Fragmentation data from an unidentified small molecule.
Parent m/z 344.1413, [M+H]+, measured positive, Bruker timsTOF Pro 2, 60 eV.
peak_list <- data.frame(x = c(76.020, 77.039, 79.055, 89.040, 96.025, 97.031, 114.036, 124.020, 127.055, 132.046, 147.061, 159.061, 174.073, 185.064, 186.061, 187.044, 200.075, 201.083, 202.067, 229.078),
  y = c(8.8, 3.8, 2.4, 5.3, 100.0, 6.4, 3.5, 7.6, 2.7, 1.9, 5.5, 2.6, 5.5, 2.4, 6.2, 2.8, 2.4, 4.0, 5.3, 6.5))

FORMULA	C18H18FN3O3
SMILES	Cc1ccc(NC(=O)c2ccc(F)cn2)cc1C(=O)N1CCOCC1
